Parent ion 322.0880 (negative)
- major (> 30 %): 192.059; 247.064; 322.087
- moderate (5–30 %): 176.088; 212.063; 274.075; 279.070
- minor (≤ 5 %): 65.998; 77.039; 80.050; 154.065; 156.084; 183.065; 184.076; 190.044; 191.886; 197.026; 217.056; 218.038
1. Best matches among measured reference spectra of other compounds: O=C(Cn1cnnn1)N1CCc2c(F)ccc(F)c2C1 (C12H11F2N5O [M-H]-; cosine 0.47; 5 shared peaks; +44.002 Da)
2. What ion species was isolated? [M-H]-
3. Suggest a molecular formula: C14H15ClFN5O
4. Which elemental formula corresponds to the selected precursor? C14H14ClFN5O-
5. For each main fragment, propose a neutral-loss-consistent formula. 192.059 C11H11ClN-, 176.088 C11H11FN-, 80.050 C5H6N-
6. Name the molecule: 1-[4-(2-chlorophenyl)-4-fluoropiperidin-1-yl]-2-(1H-1,2,3,4-tetrazol-1-yl)ethan-1-one
7. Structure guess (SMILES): O=C(Cn1cnnn1)N1CCC(F)(c2ccccc2Cl)CC1
8. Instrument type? Bruker timsTOF Pro 2
9. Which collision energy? 20/40/60 eV combined
10. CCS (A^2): 173.4
